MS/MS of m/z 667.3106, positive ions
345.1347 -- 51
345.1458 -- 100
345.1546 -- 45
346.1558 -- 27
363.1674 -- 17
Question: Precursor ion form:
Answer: [2M+Na]+
Question: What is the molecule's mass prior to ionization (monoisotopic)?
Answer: 322.1605
Question: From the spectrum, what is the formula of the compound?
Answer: C16H20F2N4O
Question: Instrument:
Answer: Bruker timsTOF Pro 2
Question: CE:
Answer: 20 eV
Question: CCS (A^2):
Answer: 261.2
